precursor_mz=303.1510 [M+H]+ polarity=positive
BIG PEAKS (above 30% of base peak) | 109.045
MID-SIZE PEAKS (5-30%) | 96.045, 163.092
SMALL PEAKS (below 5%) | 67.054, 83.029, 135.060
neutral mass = 302.1431
candidate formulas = C17H19FN2O2 (+2.2 ppm), C12H20ClFN6 (+5.0 ppm), C12H19F5N2O (+6.5 ppm); 30 CHNOPSFCl formulas within 10 ppm
formula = C17H19FN2O2
name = 1-(2-fluorophenyl)-N-[(3-methyl-1,2-oxazol-5-yl)methyl]cyclopentane-1-carboxamide
smiles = C1CCCC1(C(=O)NCc1cc(C)no1)c1ccccc1F
instrument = Bruker timsTOF Pro 2
collision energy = 40 eV
ccs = 169.8
